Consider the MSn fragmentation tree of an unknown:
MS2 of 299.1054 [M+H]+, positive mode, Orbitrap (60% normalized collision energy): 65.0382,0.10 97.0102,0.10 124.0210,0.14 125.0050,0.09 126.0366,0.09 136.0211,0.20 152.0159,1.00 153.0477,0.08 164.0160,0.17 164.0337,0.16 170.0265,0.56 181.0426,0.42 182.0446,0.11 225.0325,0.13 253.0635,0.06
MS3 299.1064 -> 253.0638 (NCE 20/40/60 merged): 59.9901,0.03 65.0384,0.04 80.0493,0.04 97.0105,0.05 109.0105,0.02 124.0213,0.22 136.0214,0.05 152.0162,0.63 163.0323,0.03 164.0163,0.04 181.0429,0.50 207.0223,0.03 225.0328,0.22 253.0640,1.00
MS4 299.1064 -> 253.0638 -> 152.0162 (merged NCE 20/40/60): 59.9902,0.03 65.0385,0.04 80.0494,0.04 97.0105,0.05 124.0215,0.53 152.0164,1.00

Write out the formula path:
C13H19N2O4S+ -(C2H6O)-> C11H13N2O3S+ -(C4H7NO2)-> C7H6NOS+
What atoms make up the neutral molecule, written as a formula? C13H18N2O4S. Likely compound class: Organoheterocyclic compounds > Thiophenes. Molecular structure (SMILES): c12c(sc(N)c1C(=O)OCC)CN(C(=O)OCC)CC2.
